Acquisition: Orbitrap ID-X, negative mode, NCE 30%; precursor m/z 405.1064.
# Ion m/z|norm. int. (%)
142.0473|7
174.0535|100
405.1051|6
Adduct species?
[M-H]-
Monoisotopic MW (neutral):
406.1140
Formulas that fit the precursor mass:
C20H17F3N2O4 (-0.9 ppm), C14H18F3N6O3P (+1.6 ppm), C20H21Cl2FN4 (+2.3 ppm), C17H17F2N6O2P (+4.5 ppm); 104 CHNOPSFCl formulas within 5 ppm
Assigned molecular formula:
C20H17F3N2O4
Which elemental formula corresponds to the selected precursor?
C20H16F3N2O4-
Which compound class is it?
Benzenoids > Benzene and substituted derivatives > Anilides
What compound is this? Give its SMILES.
COc1cccc2c1c(O)c(C(=O)N(C)c1ccc(C(F)(F)F)cc1)c(=O)n2C
What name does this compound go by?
Tasquinimod
